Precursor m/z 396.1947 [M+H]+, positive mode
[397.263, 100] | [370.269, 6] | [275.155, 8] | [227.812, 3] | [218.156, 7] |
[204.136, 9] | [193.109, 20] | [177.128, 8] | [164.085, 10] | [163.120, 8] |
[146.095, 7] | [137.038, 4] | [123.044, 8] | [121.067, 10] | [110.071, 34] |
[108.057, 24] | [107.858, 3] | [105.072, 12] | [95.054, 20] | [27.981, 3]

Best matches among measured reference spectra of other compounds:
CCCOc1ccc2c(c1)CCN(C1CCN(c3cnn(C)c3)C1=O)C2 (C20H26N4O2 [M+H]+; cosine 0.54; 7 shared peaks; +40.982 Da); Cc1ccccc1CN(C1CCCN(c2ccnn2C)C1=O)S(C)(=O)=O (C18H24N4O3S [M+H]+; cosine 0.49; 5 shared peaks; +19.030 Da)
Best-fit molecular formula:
C20H22FN7O
The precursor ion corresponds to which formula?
C20H23FN7O+
Q: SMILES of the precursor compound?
Cc1cc(F)ccc1C(=O)NCC12CCCC1CN(c1ccc3nnnn3n1)C2
MS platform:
Bruker timsTOF Pro 2
Which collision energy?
20/40/60 eV combined
Collision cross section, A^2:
261.5
